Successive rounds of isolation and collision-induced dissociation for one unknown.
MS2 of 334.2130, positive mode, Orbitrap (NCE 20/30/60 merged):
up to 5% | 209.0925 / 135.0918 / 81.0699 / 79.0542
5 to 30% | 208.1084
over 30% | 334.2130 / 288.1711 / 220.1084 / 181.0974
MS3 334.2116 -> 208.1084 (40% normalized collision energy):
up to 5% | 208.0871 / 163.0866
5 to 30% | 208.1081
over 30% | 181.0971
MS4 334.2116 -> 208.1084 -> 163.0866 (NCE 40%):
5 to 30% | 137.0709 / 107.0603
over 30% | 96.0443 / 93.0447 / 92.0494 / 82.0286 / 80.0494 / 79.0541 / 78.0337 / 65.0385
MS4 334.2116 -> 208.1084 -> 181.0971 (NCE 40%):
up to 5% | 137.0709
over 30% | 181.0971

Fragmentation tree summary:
C18H28N3O3+ -(C8H14O)-> C10H14N3O2+ -(CH3NO)-> C9H11N2O+
C18H28N3O3+ -(C8H14O)-> C10H14N3O2+ -(CHN)-> C9H13N2O2+
{"adduct": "[M+H]+", "formula": "C18H27N3O3", "smiles": "CCOC1(C)CCN(C(=O)c2cc(N3CCOCC3)ccn2)CC1"}
